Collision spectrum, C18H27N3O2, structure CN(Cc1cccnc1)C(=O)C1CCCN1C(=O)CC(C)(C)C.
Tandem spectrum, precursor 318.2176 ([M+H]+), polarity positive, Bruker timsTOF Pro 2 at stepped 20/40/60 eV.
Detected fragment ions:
[
> (70.065 100) (C4H8N+)
> (196.134 65) (C11H18NO2+)
> (168.139 54) (C10H18NO+)
> (318.218 14) (C18H28N3O2+)
> (220.145 8) (C12H18N3O+)
> (99.081 4) (C6H11O+)
> (123.092 4) (C7H11N2+)
> (94.065 3) (C6H8N+)
]
